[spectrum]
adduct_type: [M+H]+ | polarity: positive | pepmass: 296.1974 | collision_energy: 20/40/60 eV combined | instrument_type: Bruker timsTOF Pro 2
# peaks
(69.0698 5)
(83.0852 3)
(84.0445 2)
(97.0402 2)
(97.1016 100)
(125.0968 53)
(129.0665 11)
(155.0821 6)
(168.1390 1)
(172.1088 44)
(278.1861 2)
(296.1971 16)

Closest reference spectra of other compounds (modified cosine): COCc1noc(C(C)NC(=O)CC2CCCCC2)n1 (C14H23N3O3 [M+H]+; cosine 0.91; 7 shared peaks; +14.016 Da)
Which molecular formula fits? C15H25N3O3
Note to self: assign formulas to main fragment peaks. 172.1088 C7H14N3O2+; 155.0821 C7H11N2O2+; 129.0665 C5H9N2O2+; 125.0968 C8H13O+; 97.1016 C7H13+
Proposed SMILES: COCCc1noc(C(C)NC(=O)CC2CCCCC2)n1
